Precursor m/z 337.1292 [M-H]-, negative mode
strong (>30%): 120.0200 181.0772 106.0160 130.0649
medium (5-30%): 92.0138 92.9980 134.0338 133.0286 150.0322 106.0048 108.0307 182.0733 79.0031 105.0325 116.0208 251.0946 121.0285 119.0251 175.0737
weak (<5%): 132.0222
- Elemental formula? C18H18N4O3
- Annotated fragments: 134.0338 C6H4N3O-, 130.0649 C9H8N-, 120.0200 C5H2N3O-, 106.0160 C5H2N2O-, 92.0138 C5H2NO-
- Can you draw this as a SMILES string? C(=O)(Nc1cc(-c2ccc(C)cc2)no1)c1ccc(=O)n(CCC)n1
- Instrument: Bruker timsTOF Pro 2
- Which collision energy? 60 eV
- CCS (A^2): 204.8
